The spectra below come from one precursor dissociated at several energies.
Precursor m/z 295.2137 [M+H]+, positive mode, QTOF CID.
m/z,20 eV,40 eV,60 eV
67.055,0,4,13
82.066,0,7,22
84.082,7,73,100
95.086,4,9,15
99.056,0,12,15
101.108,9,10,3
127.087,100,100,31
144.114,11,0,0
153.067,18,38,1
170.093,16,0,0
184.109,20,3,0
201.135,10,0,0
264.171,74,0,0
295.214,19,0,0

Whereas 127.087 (C6H11N2O+) is the most intense fragment under gentle conditions, 84.082 (C5H10N+) prevails under harsh ones.
{"fragments": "264.171 C14H22N3O2+; 201.135 C8H17N4O2+; 184.109 C8H14N3O2+; 170.093 C7H12N3O2+; 153.067 C7H9N2O2+; 144.114 C6H14N3O+; 127.087 C6H11N2O+; 101.108 C5H13N2+", "formula": "C15H26N4O2", "smiles": "CNC(=O)NC1CCN(C(=O)NCC2=CCCCC2)CC1"}
